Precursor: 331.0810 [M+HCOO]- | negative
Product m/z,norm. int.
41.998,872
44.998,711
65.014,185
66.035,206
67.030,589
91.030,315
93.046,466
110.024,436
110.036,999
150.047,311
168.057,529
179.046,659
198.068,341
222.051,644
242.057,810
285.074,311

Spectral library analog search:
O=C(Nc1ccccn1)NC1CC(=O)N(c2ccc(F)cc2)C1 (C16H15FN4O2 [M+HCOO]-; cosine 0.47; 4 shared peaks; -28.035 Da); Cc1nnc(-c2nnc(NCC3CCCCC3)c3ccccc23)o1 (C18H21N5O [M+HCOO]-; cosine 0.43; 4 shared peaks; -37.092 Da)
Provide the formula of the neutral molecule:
C9H11FN6O4
Deduce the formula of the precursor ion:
C10H12FN6O6-
Identify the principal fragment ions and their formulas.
285.074 C9H10FN6O4-; 242.057 C9H9FN3O4-; 222.051 C9H8N3O4-; 198.068 C8H9FN3O2-; 110.036 C4H4N3O-; 91.030 C5H3N2-; 67.030 C3H3N2-; 41.998 CNO-
Observed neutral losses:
CH2O2 (formic acid from the adduct) to 285.074
Anything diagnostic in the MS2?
41.998 = cyanate
Structure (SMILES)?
[N-]=[N+]=NC1(CO)OC(n2ccc(N)nc2=O)C(F)C1O
What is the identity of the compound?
Azvudine
Instrument:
Orbitrap ID-X, MSn scans merged into one pseudo-MS2
Energy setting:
NCE 15/20/40/60 merged
